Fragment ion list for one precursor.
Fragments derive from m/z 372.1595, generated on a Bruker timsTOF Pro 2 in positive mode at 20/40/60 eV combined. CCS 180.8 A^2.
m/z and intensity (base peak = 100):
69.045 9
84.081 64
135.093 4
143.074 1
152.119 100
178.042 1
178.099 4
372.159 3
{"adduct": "[M+H]+", "formula": "C19H22ClN5O", "smiles": "O=C(NCCc1c[nH]c2ccc(Cl)cc12)N1CCCCC1c1ncc[nH]1"}
